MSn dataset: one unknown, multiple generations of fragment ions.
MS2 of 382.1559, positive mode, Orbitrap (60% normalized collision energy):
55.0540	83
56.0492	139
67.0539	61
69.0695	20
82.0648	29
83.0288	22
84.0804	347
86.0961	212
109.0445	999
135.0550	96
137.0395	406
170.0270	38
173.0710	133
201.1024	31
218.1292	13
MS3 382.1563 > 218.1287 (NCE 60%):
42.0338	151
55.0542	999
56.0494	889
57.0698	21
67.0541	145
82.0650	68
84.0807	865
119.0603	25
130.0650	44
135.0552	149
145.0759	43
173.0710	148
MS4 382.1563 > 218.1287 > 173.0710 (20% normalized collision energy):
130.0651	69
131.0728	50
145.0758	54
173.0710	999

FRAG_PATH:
C21H21FN3O3+ -(C9H5FO2)-> C12H16N3O+ -(C2H7N)-> C10H9N2O+
{"adduct": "[M+H]+", "formula": "C21H20FN3O3", "smiles": "O1c2ccc(F)cc2CC1C(=O)N1CCC(n2c(=O)[nH]c3ccccc32)CC1"}
